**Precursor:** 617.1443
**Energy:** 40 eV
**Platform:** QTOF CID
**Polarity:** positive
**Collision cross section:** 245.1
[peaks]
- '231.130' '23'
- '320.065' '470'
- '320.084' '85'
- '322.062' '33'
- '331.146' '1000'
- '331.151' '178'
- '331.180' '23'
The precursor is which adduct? [2M+Na]+. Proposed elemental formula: C14H16ClNO4. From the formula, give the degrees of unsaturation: 7.
